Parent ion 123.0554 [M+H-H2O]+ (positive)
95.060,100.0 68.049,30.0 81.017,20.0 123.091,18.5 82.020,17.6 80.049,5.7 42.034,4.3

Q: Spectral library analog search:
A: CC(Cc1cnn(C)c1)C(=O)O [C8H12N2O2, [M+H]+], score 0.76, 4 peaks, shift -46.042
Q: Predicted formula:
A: C6H8N2O2
Q: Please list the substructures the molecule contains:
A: carboxylic acid; imidazole
Q: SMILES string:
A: CCc1ncc(C(=O)O)[nH]1
Q: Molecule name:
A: 2-Ethyl-1H-imidazole-4-carboxylic acid
Q: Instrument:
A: Orbitrap ID-X
Q: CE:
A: 20% (normalized)
